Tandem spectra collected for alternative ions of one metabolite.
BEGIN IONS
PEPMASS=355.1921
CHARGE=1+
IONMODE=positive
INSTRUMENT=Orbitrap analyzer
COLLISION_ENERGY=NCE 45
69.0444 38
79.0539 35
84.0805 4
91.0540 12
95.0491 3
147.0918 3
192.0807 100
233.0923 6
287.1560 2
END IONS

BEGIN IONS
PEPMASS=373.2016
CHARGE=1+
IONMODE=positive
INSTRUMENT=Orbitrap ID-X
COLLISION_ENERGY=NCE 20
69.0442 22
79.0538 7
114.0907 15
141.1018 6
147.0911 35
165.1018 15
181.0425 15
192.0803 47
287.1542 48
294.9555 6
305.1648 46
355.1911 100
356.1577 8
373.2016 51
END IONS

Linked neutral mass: 372.1954 from 355.1921 as [M+H-H2O]+, 372.1943 from 373.2016 as [M+H]+
{"formula": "C23H24N4O", "fragments": "from the [M+H-H2O]+ precursor, 192.0807 C14H10N+; 91.0540 C7H7+; 84.0805 C5H10N+; 79.0539 C6H7+; 69.0444 C3H5N2+", "smiles": "c1cccc(C#N)c1-c1ccc(CNC2CC(Cn3cccn3)CC2O)cc1"}
